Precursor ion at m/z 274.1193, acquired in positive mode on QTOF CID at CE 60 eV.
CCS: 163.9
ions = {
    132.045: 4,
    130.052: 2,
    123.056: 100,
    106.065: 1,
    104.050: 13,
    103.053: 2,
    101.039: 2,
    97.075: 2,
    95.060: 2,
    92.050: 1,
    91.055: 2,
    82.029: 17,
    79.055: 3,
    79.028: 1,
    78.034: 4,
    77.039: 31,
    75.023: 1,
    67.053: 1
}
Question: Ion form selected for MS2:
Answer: [M+H]+
Question: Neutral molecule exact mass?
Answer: 273.1113
Question: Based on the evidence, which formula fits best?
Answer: C14H15N3O3
Question: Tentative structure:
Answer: Cc1ccc(NC(=O)c2cn(C)nc2C)cc1C(=O)O
